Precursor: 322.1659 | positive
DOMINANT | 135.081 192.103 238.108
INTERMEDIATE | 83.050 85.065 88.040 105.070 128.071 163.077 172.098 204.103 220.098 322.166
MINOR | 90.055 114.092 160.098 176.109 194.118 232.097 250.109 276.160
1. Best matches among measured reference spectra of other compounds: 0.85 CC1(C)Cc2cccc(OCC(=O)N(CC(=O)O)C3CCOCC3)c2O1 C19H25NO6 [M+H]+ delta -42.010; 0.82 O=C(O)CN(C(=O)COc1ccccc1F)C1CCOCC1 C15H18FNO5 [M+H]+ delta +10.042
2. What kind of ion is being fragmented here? [M+H]+
3. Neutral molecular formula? C17H23NO5
4. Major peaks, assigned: 238.108 C12H16NO4+; 192.103 C11H14NO2+; 135.081 C9H11O+
5. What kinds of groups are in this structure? carboxylic acid, amide, benzene ring
6. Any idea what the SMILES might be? Cc1ccc(OCC(=O)N(CC(=O)O)C2CCOCC2)c(C)c1
7. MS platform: Bruker timsTOF Pro 2
8. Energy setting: 20 eV
9. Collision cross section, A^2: 181.2
